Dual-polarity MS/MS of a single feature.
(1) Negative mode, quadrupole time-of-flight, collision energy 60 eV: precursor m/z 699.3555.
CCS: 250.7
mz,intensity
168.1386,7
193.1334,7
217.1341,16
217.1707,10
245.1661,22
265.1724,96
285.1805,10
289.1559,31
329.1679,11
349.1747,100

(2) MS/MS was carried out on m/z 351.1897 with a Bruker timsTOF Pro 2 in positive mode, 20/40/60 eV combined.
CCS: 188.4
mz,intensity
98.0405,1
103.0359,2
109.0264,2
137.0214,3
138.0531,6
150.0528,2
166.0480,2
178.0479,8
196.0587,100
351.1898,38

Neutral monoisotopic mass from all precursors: 350.1814 from 699.3555 as [2M-H]-, 350.1824 from 351.1897 as [M+H]+.
formula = C16H25F3N2O3
fragments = from the [2M-H]- precursor, 349.1747 C16H24F3N2O3-; 289.1559 C16H21N2O3-; 265.1724 C15H22FN2O-; 245.1661 C15H21N2O-; 217.1341 C13H17N2O-
smiles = O=C(CN1CC(C(=O)O)C(C(F)(F)F)C1)NCCC1CCCCC1
